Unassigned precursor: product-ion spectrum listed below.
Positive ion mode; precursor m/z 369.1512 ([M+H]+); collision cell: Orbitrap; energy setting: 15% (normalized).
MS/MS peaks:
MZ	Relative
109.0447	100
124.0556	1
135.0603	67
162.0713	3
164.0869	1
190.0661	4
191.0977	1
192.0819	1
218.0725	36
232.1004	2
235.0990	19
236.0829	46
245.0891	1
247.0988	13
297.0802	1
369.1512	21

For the [M+H]+ case the neutral comes to 369.1512 - 1.0073 = 368.1439 Da.
How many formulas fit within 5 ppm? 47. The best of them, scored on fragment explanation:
C15H21FN6O2S +2.3 ppm, 100%
C20H18F2N4O -2.6 ppm, 100%
C12H20ClF3N8 -3.3 ppm, 99%
Although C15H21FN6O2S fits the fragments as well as C20H18F2N4O does, the formula is C20H18F2N4O (-2.6 ppm, RDBE 13).
Fragment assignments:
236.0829 C14H10N3O+, loss of C6H9F2N
235.0990 C11H12FN4O+, loss of C9H7F
218.0725 C11H9FN3O+, loss of C9H10FN
135.0603 C9H8F+, loss of C11H11FN4O
109.0447 C7H6F+, loss of C13H13FN4O; fluorobenzyl
Parts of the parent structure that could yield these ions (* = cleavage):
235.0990 *NC(=O)c1nnn(Cc2ccc(F)cc2)c1C
218.0725 *C(=O)c1nnn(Cc2ccc(F)cc2)c1C
135.0603 *C1CC1c1cccc(F)c1
109.0447 *Cc1ccc(F)cc1
In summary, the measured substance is n1nc(C(=O)NC2CC2c2cccc(F)c2)c(C)n1Cc1ccc(F)cc1, of composition C20H18F2N4O.
